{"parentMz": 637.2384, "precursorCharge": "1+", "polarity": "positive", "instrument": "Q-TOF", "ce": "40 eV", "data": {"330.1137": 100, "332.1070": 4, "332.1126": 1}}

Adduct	[2M+Na]+
Formula	C16H21NO3S
Fragments	330.1137 C16H21NNaO3S+
